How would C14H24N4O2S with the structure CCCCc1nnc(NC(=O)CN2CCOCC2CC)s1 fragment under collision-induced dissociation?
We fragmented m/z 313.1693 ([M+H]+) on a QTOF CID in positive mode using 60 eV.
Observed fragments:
big peaks (over 30%)	128.1076 [C7H14NO+] 100.0766 [C5H10NO+]
mid-size peaks (5 to 30%)	86.0608 [C4H8NO+] 74.0609 [C3H8NO+]
small peaks (up to 5%)	158.0753 [C6H12N3S+] 75.0018
